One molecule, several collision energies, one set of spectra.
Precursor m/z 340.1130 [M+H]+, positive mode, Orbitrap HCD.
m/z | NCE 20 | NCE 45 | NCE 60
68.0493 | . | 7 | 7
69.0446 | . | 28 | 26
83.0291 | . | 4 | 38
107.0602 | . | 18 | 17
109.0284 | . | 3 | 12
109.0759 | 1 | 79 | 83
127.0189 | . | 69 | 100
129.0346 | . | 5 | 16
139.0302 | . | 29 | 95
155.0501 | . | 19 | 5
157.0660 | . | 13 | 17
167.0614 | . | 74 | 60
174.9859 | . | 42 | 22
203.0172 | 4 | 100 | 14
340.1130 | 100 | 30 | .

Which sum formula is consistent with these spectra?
C15H18FN3O3S
Annotated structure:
N1(S(=O)(=O)c2ccc(OCC)c(F)c2)CC(Cn2ccnc2)C1
